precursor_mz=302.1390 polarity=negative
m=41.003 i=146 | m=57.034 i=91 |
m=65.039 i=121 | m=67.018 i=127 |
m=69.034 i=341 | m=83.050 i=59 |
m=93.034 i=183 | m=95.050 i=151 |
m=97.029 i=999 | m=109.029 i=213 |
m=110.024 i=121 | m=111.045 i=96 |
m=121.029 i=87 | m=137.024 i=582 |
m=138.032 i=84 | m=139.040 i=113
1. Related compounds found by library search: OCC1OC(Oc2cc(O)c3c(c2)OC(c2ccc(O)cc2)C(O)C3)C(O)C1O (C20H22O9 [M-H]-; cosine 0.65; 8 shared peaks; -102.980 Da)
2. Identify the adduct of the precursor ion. [M-H]-
3. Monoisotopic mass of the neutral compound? 303.1471
4. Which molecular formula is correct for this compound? C17H21NO4
5. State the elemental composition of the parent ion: C17H20NO4-
6. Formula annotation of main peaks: 137.024 C7H5O3-, 109.029 C6H5O2-, 95.050 C6H7O-, 93.034 C6H5O-, 69.034 C4H5O-, 67.018 C4H3O-, 65.039 C5H5-, 41.003 C2HO-
7. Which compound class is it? Benzene and substituted derivatives / Phenethylamines
8. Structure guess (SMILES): c1cc(CC(C)NCC(O)c2cc(O)cc(O)c2)ccc1O
9. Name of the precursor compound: fenoterol
10. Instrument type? Orbitrap ID-X
11. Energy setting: NCE 60%
